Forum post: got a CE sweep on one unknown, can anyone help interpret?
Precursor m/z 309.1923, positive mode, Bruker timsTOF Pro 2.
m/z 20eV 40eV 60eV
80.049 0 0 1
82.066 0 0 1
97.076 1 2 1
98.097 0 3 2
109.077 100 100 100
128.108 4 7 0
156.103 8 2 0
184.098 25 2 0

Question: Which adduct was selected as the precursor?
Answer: [M+H]+
Question: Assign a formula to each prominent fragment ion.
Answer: 184.098 C9H14NO3+, 109.077 C6H9N2+
Question: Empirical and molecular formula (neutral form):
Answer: C15H24N4O3
Question: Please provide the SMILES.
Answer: COC1CCCCN(CC(=O)NCc2cnn(C)c2C)C1=O
